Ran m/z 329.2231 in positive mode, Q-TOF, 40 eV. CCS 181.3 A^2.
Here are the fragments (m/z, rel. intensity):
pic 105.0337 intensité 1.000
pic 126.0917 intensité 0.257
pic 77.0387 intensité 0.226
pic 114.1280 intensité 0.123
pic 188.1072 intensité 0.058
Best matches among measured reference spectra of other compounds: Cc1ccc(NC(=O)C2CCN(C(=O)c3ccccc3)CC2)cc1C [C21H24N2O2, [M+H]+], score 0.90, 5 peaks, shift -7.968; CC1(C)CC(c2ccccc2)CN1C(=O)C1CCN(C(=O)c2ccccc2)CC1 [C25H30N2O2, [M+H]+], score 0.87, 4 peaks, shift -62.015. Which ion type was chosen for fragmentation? [M+H]+. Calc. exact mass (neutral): 328.2151. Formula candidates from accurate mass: C17H29FN2O3 (-1.2 ppm), C12H30ClFN6O (+1.4 ppm), C20H28N2O2 (+2.3 ppm), C17H32N2O2S (-8.0 ppm); 20 CHNOPSFCl formulas within 10 ppm. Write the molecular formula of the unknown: C20H28N2O2. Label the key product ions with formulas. 188.1072 C12H14NO+, 126.0917 C7H12NO+, 114.1280 C7H16N+, 105.0337 C7H5O+, 77.0387 C6H5+. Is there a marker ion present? 105.0337 = benzoyl, 77.0387 = phenyl. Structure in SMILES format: CCC1CC(C)CN1C(=O)C1CCN(C(=O)c2ccccc2)CC1. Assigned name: 1-benzoyl-4-(2-ethyl-4-methylpyrrolidine-1-carbonyl)piperidine.
